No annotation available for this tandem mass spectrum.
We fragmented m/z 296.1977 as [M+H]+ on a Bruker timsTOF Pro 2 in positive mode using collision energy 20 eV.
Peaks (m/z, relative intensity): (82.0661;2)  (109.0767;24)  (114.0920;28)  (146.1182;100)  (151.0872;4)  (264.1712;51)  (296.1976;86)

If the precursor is [M+H]+, then M = 296.1977 - 1.0073 = 295.1904 Da.
How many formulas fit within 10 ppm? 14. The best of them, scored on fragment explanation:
C15H25N3O3 +2.8 ppm, 100%
C9H26N7O2P +6.3 ppm, 87%
C8H22FN9O2 +8.0 ppm, 87%
Best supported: C15H25N3O3, mass error +2.8 ppm, RDBE 5.
Identify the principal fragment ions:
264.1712 C14H22N3O2+, loss of methanol (CH4O)
151.0872 C8H11N2O+, loss of C7H15NO2
146.1182 C7H16NO2+, loss of C8H10N2O
114.0920 C6H12NO+, loss of C9H14N2O2
109.0767 C6H9N2+, loss of C9H17NO3
Spectrum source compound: COCC1CC(OC)CN1C(=O)CCc1cnn(C)c1C, C15H25N3O3.
Stereo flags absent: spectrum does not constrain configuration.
